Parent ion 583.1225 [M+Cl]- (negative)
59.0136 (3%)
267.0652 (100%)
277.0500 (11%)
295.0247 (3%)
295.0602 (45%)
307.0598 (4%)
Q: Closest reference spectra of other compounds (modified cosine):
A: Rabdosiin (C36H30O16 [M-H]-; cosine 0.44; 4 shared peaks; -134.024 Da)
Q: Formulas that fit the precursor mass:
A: C26H28O13 (+0.2 ppm), C25H32ClF2O7P (-2.1 ppm), C17H33ClF3N2O10P (+3.2 ppm), C20H30ClFN8O3S2 (-4.4 ppm); 330 CHNOPSFCl formulas within 5 ppm
Q: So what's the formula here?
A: C26H28O13
Q: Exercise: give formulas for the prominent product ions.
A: 295.0602 C17H11O5-, 277.0500 C17H9O4-
Q: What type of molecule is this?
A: Isoflavonoids
Q: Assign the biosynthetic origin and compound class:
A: Shikimates and Phenylpropanoids; Isoflavonoids; Isoflavones
Q: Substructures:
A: phenol, alcohol, glycoside, benzene ring
Q: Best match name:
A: Puerarin 6''-O-xyloside
Q: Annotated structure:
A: C1OC(OCC2OC(c3c(O)ccc4c(=O)c(-c5ccc(O)cc5)coc34)C(O)C(O)C2O)C(O)C(O)C1O
Q: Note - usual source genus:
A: Pueraria
Q: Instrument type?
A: Orbitrap ID-X
Q: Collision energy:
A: NCE 60%
